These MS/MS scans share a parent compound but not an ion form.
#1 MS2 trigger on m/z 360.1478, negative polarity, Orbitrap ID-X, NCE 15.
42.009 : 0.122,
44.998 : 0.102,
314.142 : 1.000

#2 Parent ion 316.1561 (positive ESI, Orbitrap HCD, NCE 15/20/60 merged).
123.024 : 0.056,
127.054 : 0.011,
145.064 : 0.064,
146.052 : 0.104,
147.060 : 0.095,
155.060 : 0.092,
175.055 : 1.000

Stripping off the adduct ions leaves 315.1496 from 360.1478 as [M+HCOO]-; 315.1488 from 316.1561 as [M+H]+.
FORMULA: C16H18FN5O
FRAGMENTS: from the [M+H]+ precursor, 175.055 C11H8FO+, 147.060 C10H8F+, 146.052 C10H7F+, 145.064 C10H9O+
SMILES: CCCCn1nnnc1NCc1ccc(-c2ccc(F)cc2)o1
NAME: 1-butyl-N-{[5-(4-fluorophenyl)furan-2-yl]methyl}-1H-tetrazol-5-amine
